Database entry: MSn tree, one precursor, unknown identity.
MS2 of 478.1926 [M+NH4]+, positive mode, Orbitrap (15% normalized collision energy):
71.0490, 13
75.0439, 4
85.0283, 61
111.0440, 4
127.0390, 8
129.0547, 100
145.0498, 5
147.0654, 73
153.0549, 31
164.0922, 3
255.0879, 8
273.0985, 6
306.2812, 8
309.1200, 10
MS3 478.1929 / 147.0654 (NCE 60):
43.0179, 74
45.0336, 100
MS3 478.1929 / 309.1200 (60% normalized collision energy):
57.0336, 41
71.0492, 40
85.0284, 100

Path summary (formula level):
C20H32NO12+, minus C14H21NO8 gives C6H11O4+
C20H32NO12+, minus C8H11NO3 gives C12H21O9+
Question: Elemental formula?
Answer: C20H28O12
Question: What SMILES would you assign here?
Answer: COC(=O)c1ccccc1OC1OC(CO)C(O)C(O)C1OC1OC(C)C(O)C(O)C1O
